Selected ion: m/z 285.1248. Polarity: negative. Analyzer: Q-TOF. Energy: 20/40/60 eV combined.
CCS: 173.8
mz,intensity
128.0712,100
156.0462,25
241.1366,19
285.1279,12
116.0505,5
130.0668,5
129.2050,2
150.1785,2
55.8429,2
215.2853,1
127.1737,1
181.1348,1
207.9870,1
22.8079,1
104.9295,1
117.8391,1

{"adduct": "[M-H]-", "formula": "C16H18N2O3", "precursor_ion": "C16H17N2O3-", "fragments": "241.1366 C15H17N2O-, 156.0462 C10H6NO-, 130.0668 C9H8N-, 128.0712 C6H10NO2-, 116.0505 C8H6N-", "smiles": "O=C(O)CC1CCCN1C(=O)Cc1c[nH]c2ccccc12"}
